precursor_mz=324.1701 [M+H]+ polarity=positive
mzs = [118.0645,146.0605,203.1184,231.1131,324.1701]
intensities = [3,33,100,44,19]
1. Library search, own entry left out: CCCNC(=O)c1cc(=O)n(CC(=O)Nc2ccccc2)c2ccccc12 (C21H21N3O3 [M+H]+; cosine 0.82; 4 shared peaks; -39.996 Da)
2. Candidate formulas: C14H22ClN7 (+0.9 ppm), C19H21N3O2 (-1.7 ppm), C14H24F3N3S (-4.6 ppm), C13H23F2N3O4 (-8.8 ppm), C11H26ClN7S (-9.5 ppm); 27 CHNOPSFCl formulas within 10 ppm
3. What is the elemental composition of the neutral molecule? C19H21N3O2
4. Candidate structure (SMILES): CC(C)(NC(=O)C1CC1c1cccnc1)C(=O)Nc1ccccc1
5. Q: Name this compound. 2-methyl-N-phenyl-2-{[2-(pyridin-3-yl)cyclopropyl]formamido}propanamide
6. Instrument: Bruker timsTOF Pro 2
7. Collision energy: 20 eV
8. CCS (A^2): 176.2
